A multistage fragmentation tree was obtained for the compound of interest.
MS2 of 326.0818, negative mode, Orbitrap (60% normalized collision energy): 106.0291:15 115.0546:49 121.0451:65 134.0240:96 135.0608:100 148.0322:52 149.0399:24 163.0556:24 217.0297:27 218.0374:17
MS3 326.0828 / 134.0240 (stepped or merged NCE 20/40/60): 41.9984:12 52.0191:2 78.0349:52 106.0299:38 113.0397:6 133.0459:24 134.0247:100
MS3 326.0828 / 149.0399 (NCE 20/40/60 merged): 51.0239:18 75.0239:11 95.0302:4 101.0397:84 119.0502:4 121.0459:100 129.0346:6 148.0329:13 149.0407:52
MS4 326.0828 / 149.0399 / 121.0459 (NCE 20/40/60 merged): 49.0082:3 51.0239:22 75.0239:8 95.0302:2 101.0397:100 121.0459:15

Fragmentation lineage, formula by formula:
C18H13FNO4-, minus C11H9FO2 gives C7H4NO2-
Question: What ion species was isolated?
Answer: [M-H]-
Question: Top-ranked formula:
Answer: C18H14FNO4
Question: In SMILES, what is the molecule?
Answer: CC(=O)C1=C(O)C(=O)N(c2ccc(O)cc2)C1c1cccc(F)c1
Question: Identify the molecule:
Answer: 4-acetyl-5-(3-fluorophenyl)-3-hydroxy-1-(4-hydroxyphenyl)-1,5-dihydro-2H-pyrrol-2-one
